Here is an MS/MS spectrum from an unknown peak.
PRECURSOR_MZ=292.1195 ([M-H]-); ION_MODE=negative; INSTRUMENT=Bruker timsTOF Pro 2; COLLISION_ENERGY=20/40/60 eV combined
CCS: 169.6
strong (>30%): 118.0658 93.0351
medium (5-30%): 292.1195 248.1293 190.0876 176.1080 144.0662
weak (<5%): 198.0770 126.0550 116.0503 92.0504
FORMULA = C15H19NO5
GROUPS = carboxylic acid, amide, benzene ring, morpholine
SMILES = CC(Oc1ccccc1)C(=O)N1CCOCC1CC(=O)O
NAME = 2-[4-(2-phenoxypropanoyl)morpholin-3-yl]acetic acid
